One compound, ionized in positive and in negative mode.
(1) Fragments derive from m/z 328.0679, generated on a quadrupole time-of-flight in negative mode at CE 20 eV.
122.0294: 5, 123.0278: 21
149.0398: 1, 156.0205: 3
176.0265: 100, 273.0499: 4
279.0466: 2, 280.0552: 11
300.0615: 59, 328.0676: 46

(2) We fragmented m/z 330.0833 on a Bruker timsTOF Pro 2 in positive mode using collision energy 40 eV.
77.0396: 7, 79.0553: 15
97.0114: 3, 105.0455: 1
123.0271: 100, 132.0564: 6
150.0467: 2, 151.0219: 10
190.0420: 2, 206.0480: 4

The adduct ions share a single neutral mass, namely 329.0752 from 328.0679 as [M-H]-; 329.0760 from 330.0833 as [M+H]+.
Which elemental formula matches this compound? C15H12FN5OS. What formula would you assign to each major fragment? from the [M+H]+ precursor, 206.0480 C8H5FN5O+, 151.0219 C8H7OS+. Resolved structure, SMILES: c1(C(=O)Nc2cc(-n3cnnn3)ccc2F)sccc1C1CC1.
